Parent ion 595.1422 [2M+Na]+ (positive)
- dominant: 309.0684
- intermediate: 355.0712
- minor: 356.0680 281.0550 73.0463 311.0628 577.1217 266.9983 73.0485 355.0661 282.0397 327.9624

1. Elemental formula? C15H14N2O2S
2. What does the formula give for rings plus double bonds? 10
3. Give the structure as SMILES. Cc1ccc(C(=O)Nc2ccc3c(c2)CCC(=O)N3)s1
4. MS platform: Bruker timsTOF Pro 2
5. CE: stepped 20/40/60 eV
6. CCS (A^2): 235.0
